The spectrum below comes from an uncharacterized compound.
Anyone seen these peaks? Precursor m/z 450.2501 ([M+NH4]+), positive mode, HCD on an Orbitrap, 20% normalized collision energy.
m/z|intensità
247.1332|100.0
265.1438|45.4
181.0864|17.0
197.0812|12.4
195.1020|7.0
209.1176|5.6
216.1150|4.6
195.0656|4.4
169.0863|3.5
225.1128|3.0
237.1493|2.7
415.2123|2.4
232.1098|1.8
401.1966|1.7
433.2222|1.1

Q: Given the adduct [M+NH4]+, what is the neutral mass? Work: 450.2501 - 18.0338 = 432.2163 Da.
Of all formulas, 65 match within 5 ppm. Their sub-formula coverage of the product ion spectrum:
C20H31F3N4OS -1.8 ppm, 95%
C22H29FN4O4 -2.3 ppm, 98%
C24H32O7 +3.4 ppm, 98%
Tie-break: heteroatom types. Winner C24H32O7 (+3.4 ppm, RDBE 9); runner-up C22H29FN4O4 needs more element kinds.
Candidate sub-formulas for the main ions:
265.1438 C15H21O4+, loss of C9H15NO3
247.1332 C15H19O3+, loss of C9H17NO4
216.1150 C14H16O2+, loss of C10H20NO5
209.1176 C12H17O3+, loss of C12H19NO4
197.0812 C10H13O4+, loss of C14H23NO3
195.1020 C11H15O3+, loss of C13H21NO4
195.0656 C10H11O4+, loss of C14H25NO3
181.0864 C10H13O3+, loss of C14H23NO4
169.0863 C9H13O3+, loss of C15H23NO4
What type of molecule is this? Furanoid lignans / Tetrahydrofuran lignans
Matched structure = (2R,3R,4R,5R)-3,4-dimethyl-2,5-bis(3,4,5-trimethoxyphenyl)oxolane, C24H32O7, COc1cc(C2OC(c3cc(OC)c(OC)c(OC)c3)C(C)C2C)cc(OC)c1OC
